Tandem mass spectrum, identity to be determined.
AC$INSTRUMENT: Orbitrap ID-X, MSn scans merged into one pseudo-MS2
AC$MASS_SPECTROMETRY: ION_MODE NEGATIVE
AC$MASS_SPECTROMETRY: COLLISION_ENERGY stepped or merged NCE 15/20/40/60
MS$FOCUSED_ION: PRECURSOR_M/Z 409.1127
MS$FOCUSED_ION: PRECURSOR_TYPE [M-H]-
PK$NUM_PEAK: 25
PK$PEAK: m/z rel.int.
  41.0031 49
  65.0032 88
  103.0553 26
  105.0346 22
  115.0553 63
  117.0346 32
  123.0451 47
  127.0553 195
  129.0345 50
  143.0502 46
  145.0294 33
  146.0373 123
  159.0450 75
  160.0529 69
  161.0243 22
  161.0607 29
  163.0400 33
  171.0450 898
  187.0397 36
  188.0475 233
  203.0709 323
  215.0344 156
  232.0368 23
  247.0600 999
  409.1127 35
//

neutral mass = 410.1213
precursor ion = C19H21O10-
fragments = 247.0600 C13H11O5-; 215.0344 C12H7O4-; 203.0709 C12H11O3-; 188.0475 C11H8O3-; 171.0450 C11H7O2-
neutral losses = C6H10O5 (an anhydrohexose) to 247.0600
formula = C19H22O10
rdbe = 9
class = Carbohydrates and carbohydrate conjugates
np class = Polyketides > Cyclic polyketides
groups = phenol, alcohol, methoxy, glycoside, benzene ring
smiles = COc1cc(-c2c(C)cc(O)cc2OC2OC(CO)C(O)C(O)C2O)oc(=O)c1
name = Aloenin
